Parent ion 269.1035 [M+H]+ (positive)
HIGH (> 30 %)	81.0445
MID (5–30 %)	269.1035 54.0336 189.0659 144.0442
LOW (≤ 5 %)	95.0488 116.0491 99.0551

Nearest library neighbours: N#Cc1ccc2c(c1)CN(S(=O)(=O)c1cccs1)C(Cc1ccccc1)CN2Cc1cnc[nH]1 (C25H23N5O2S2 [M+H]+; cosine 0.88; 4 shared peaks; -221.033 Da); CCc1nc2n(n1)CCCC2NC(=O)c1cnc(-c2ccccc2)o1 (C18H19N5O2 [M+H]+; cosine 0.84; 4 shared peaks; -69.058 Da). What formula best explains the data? C14H12N4O2. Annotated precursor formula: C14H13N4O2+. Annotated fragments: 189.0659 C10H9N2O2+; 81.0445 C4H5N2+; 54.0336 C3H4N+. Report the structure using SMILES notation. n1c[nH]c(CNC(=O)c2cc(-c3ccccc3)no2)c1. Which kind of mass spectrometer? Orbitrap ID-X. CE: NCE 20/30/60 merged.
